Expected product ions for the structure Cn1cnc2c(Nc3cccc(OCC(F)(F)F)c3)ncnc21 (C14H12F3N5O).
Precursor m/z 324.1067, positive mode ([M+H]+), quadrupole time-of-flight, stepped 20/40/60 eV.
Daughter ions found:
240.089:100[C12H10N5O+] 324.108:98[C14H13F3N5O+] 212.094:9[C11H10N5+] 213.097:6 134.059:5 172.053:4 187.086:3 133.052:3 199.062:3 80.050:2
